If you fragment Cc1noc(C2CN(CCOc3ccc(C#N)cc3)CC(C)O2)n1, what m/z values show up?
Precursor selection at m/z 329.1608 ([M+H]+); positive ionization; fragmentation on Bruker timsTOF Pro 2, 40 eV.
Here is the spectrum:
Product m/z | Rel. Int.
82.066 | 25
84.081 | 14
96.081 | 8
98.097 | 13
99.069 | 12
116.050 | 8
118.066 | 19
119.050 | 8
126.092 | 12
146.061 | 53
175.087 | 51
189.103 | 33
201.103 | 15
215.119 | 70
217.135 | 100
245.130 | 48
Ion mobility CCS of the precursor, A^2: 191.0
